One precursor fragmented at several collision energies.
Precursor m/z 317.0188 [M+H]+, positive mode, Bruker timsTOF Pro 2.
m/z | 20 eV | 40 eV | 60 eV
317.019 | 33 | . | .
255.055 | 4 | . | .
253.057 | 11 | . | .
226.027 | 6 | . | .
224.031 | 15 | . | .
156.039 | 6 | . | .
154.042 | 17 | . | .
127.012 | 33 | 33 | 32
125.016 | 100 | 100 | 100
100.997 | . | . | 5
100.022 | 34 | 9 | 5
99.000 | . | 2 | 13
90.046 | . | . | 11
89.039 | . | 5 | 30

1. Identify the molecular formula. C12H13ClN2O2S2
2. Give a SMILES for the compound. O=S(=O)(Cc1ccccc1Cl)NCCc1nccs1
